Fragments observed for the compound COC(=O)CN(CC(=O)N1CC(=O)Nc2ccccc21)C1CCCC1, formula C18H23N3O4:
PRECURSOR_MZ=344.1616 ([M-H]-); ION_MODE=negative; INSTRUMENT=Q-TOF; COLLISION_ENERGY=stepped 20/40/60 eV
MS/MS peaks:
117.046/44 = C7H5N2- | 133.040/5 = C7H5N2O- | 145.042/6 = C8H5N2O- | 146.048/5 = C8H6N2O-
147.057/82 = C8H7N2O- | 284.141/14 = C16H18N3O2- | 312.135/6 = C17H18N3O3- | 344.162/100 = C18H22N3O4-
CCS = 180.4
